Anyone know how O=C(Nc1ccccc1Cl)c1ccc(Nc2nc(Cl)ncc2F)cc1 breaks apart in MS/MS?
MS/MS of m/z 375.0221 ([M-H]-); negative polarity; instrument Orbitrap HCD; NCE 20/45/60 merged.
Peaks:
90.0341 : 3%, 110.0152 : 32%, 126.0107 : 12%, 186.0461 : 5%, 221.0149 : 7%, 222.0226 : 22%, 339.0436 : 11%, 375.0204 : 100%
